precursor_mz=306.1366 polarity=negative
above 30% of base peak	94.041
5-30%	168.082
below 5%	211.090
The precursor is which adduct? [M-H]-
State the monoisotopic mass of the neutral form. 307.1433
Give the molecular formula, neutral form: C17H17N5O
Q: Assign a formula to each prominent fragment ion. 168.082 C12H10N-, 94.041 C4H4N3-
Unsaturation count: 12
Which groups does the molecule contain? amide, benzene ring, pyridine
Resolved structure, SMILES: Cc1ccc(-c2cncc(C(=O)NC(C)c3nc[nH]n3)c2)cc1
Exam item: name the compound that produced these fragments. 5-(4-methylphenyl)-N-[1-(1H-1,2,4-triazol-3-yl)ethyl]pyridine-3-carboxamide
Instrument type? Bruker timsTOF Pro 2
Collision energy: 40 eV
CCS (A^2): 182.5
